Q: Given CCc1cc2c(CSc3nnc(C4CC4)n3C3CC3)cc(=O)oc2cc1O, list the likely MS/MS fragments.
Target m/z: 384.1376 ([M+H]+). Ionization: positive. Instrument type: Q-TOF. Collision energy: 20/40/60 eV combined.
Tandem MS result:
142.044 = 3
148.088 = 6
150.103 = 5
166.044 = 27
175.076 = 7
178.010 = 4
180.060 = 7
181.066 = 4
182.072 = 4
203.071 = 4
206.004 = 15
207.048 = 3
235.042 = 6
384.139 = 100
Collision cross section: 186.1
